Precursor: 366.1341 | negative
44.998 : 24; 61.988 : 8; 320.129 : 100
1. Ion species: [M+HCOO]-
2. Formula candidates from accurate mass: C10H17F2N7O3 (-0.6 ppm), C20H19NO3 (-1.9 ppm), C15H19F4NO2 (+2.2 ppm), C13H24FN3OS2 (+4.4 ppm), C14H24ClNO5 (+5.0 ppm); 22 CHNOPSFCl formulas within 5 ppm
3. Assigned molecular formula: C20H19NO3
4. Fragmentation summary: 320.129 C20H18NO3-
5. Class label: Organic oxygen compounds / Organooxygen compounds
6. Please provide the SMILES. Cc1c(C(=O)c2ccccc2)oc2cc(NC(=O)C(C)C)ccc12
7. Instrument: Orbitrap ID-X
8. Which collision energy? 20% (normalized)
